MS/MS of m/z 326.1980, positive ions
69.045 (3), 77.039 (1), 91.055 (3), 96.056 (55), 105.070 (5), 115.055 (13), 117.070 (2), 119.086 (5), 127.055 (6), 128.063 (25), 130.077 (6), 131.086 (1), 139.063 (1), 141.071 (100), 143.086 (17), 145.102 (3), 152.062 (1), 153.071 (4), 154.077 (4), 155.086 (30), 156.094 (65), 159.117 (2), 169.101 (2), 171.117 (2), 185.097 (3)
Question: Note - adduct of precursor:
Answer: [M+H]+
Question: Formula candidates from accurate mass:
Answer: C10H25ClFN9 (+0.5 ppm), C18H23N5O (+1.4 ppm), C13H29FN3O3P (-7.2 ppm); 22 CHNOPSFCl formulas within 10 ppm
Question: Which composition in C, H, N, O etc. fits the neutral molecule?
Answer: C18H23N5O
Question: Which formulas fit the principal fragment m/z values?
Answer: 156.094 C12H12+; 155.086 C12H11+; 143.086 C11H11+; 141.071 C11H9+; 130.077 C10H10+; 128.063 C10H8+; 115.055 C9H7+; 96.056 C4H6N3+
Question: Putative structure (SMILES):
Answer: Cc1cc(C)cc(C2=CCN(C(=O)NCc3ncn(C)n3)CC2)c1
Question: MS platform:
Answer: Bruker timsTOF Pro 2
Question: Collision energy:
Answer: 60 eV
Question: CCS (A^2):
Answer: 190.8
